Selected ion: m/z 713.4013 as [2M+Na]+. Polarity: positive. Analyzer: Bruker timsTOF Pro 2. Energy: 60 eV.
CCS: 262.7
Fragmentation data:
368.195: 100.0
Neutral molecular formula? C19H27N3O3. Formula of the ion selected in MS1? C38H54N6NaO6+. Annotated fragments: 368.195 C19H27N3NaO3+. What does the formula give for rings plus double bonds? 8.
